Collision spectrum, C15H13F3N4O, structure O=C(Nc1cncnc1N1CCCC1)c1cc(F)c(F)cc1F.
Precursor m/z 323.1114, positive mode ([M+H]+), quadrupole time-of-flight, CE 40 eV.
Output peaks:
strong (>30%): 136.0750 159.0057 [C7H2F3O+] 252.0381 [C11H5F3N3O+] 323.1120 [C15H14F3N4O+]
medium (5-30%): 70.0653 [C4H8N+] 72.0811 [C4H10N+] 95.0245 109.0640 121.0516 124.0510 [C5H6N3O+] 134.0718 [C7H8N3+] 135.0673 166.0980 191.0935 [C9H11N4O+] 199.0480 225.0280 227.0433 251.0539 [C11H6F3N4+] 254.0536 [C11H7F3N3O+] 281.0653 [C12H8F3N4O+]
CCS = 170.8
